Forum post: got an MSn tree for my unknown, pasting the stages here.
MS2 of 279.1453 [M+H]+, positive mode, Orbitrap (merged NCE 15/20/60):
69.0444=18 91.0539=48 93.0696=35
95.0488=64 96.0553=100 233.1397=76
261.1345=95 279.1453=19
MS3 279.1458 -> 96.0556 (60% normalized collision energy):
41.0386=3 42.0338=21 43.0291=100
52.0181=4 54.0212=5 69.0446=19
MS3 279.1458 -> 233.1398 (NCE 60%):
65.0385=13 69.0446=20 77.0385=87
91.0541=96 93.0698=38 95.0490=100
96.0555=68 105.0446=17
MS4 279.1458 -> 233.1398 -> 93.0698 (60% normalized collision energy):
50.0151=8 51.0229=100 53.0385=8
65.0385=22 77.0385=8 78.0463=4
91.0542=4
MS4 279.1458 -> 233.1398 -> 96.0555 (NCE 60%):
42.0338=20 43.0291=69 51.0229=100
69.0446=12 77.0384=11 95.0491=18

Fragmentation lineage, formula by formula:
C13H19N4O3+ -(C9H13NO3)-> C4H6N3+
C13H19N4O3+ -(CH2O2)-> C12H17N4O+ -(C5H8N4O)-> C7H9+
C13H19N4O3+ -(CH2O2)-> C12H17N4O+ -(C8H11NO)-> C4H6N3+
{"formula": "C13H18N4O3", "smiles": "Cn1ncc(CNC(=O)C2(C(=O)O)CC3(CCC3)C2)n1"}
